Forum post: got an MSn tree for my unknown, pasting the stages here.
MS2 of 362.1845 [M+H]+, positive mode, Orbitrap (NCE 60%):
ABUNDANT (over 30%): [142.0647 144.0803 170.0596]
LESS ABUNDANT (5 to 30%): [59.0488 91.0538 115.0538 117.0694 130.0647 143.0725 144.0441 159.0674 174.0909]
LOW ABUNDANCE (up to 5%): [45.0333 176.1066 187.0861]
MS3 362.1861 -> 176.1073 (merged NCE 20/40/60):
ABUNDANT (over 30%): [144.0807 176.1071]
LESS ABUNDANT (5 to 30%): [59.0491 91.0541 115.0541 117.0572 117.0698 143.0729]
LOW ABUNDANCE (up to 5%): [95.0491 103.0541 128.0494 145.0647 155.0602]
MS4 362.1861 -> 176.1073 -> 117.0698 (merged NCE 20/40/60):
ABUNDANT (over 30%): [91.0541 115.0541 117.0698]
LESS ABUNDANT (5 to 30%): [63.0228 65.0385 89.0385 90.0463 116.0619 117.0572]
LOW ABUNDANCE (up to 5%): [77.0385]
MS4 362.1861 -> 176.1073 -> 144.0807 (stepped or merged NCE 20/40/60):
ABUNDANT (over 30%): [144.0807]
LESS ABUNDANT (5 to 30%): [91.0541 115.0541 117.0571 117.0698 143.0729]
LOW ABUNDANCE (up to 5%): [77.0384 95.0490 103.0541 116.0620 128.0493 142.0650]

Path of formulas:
C22H24N3O2+ -(C11H10N2O)-> C11H14NO+ -(C2H5NO)-> C9H9+
C22H24N3O2+ -(C11H10N2O)-> C11H14NO+ -(CH4O)-> C10H10N+
Formula	C22H23N3O2
Smiles	COCCn1c(C(=O)NCCc2c[nH]c3ccccc23)cc2ccccc21
Name	N-[2-(1H-indol-3-yl)ethyl]-1-(2-methoxyethyl)-1H-indole-2-carboxamide
